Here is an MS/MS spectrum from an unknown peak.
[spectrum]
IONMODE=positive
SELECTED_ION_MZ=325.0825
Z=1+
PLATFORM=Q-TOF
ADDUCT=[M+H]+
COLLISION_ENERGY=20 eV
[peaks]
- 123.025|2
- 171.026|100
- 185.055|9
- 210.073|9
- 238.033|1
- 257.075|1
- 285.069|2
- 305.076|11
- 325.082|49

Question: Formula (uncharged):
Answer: C15H14F2N2O2S
Question: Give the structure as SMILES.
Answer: Cc1csc(N(C(=O)c2ccccc2OC(F)F)C2CC2)n1
